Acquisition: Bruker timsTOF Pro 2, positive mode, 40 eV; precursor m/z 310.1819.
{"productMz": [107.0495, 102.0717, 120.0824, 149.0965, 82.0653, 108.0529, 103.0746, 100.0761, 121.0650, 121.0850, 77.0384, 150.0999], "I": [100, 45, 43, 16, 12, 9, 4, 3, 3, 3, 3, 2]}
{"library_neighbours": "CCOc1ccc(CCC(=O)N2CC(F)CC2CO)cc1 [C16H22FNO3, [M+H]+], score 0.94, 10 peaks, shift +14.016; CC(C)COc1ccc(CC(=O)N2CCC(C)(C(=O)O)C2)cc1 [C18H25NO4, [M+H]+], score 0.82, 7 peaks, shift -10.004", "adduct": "[M+H]+", "formula": "C17H24FNO3", "name": "1-[(2S,4S)-4-fluoro-2-(hydroxymethyl)pyrrolidin-1-yl]-3-(4-propoxyphenyl)propan-1-one", "smiles": "CCCOc1ccc(CCC(=O)N2CC(F)CC2CO)cc1"}
